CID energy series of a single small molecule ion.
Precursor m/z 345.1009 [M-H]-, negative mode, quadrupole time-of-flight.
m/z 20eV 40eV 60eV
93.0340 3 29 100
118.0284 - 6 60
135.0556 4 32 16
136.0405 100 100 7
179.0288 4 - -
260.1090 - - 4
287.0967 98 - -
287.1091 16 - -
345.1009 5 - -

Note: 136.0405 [C7H6NO2-] is the top peak at low CE, replaced by 93.0340 [C6H5O-] once the energy is high.
Peak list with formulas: 287.1091 C17H18ClNO-; 136.0405 C7H6NO2-; 118.0284 C7H4NO-; 93.0340 C6H5O-. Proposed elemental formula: C18H19ClN2O3. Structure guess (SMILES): NC(=O)c1ccc(OCC(=O)NCCCc2ccc(Cl)cc2)cc1.
